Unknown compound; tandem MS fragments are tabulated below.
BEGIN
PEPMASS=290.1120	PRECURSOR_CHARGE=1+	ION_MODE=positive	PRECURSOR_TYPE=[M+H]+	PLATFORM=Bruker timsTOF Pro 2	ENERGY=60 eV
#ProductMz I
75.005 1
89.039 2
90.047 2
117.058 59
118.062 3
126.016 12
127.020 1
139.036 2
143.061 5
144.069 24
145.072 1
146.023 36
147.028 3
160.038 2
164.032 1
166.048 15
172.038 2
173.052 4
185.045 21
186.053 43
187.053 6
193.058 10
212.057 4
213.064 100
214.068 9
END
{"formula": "C12H14F3N3O2", "smiles": "COC1CC(C(N)=O)N(c2ccc(C(F)(F)F)cn2)C1", "name": "(2S,4S)-4-methoxy-1-[5-(trifluoromethyl)pyridin-2-yl]pyrrolidine-2-carboxamide"}
